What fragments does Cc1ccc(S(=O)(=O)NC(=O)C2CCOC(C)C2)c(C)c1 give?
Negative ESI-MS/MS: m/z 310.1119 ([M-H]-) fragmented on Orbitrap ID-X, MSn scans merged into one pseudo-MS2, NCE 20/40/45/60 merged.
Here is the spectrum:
# up to 5%
77.9656 [NO2S-], 79.9574 [O3S-], 120.0819, 129.0585, 248.0750 [C13H14NO2S-]
# 5 to 30%
41.9981 [CNO-], 61.9706 [NOS-], 63.9624 [O2S-], 79.9812 [H2NO2S-], 105.0711 [C8H9-], 169.0330 [C8H9O2S-], 185.0277, 220.0437 [C11H10NO2S-]
# over 30%
78.9734 [HNO2S-], 121.0660, 184.0437 [C8H10NO2S-], 292.1013 [C15H18NO3S-], 310.1122 [C15H20NO4S-]
